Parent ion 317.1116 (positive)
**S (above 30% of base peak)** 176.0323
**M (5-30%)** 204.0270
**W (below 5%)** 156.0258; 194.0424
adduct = [M+H]+
neutral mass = 316.1035
formula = C14H15F3N2O3
fragments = 204.0270 C8H5F3NO2+, 176.0323 C7H5F3NO+
groups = amide; alcohol; pyridine; pyrrolidine; trifluoromethyl
smiles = O=C(c1ccc(OCC(F)(F)F)cn1)N1CC(O)C2(CC2)C1
instrument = Bruker timsTOF Pro 2
collision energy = 40 eV
ccs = 170.2
